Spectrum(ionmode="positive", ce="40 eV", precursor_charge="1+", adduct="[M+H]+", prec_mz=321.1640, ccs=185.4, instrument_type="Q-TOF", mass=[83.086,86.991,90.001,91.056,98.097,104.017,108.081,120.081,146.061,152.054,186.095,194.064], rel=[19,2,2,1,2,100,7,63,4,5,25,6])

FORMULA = C17H24N2O2S
SMILES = Cc1ccc(NC(=O)CSCC(=O)NC2CCCC2C)cc1
